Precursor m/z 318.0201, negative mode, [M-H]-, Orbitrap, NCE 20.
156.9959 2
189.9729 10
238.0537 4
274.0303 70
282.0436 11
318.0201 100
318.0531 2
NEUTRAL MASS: 319.0281
FORMULA: C12H14ClNO5S
PRECURSOR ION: C12H13ClNO5S-
RDBE: 6
SMILES: O=C(O)C1(O)CCCN(S(=O)(=O)c2ccccc2Cl)C1
